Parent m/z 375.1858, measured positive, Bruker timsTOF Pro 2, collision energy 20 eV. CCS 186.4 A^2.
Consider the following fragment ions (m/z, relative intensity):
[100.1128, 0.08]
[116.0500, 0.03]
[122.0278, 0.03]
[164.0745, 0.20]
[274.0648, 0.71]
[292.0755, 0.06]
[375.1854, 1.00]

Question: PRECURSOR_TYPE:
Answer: [M+H]+
Question: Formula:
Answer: C19H26N4O2S
Question: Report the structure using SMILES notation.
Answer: S(=O)(=O)(c1c(C)nn(Cc2ccccc2C#N)c1C)N(CCC)CCC
